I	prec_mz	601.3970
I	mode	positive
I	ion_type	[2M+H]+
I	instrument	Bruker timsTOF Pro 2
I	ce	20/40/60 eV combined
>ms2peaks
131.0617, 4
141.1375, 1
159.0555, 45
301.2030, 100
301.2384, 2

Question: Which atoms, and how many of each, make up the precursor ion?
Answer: C34H49N8O2+
Question: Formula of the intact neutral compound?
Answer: C17H24N4O
Question: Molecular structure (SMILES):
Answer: CCC(C)N1CCN(C(=O)c2ccc3c(c2)ncn3C)CC1
